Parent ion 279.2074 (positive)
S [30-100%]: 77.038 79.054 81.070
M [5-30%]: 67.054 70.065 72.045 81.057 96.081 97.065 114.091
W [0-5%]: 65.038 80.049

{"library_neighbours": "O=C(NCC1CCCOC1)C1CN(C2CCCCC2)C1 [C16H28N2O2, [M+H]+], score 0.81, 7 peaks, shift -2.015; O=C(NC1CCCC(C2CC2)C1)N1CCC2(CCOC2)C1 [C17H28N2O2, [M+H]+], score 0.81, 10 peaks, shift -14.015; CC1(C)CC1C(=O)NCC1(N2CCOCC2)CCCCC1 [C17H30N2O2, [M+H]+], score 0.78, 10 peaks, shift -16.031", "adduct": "[M+H]+", "neutral_mass": "278.1994", "formula": "C16H26N2O2", "fragments": "81.070 C6H9+; 79.054 C6H7+; 77.038 C6H5+", "groups": "urea", "smiles": "O=C(NC1CCCC(C2CC2)C1)NC1CC2CCC1O2", "instrument": "Bruker timsTOF Pro 2", "collision_energy": "60 eV", "ccs": "171.4"}
